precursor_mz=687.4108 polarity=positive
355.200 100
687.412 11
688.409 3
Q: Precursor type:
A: [2M+Na]+
Q: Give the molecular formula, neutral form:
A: C19H28N2O3
Q: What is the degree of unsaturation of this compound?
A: 7
Q: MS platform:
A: Bruker timsTOF Pro 2
Q: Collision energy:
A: 20 eV
Q: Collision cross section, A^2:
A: 260.5
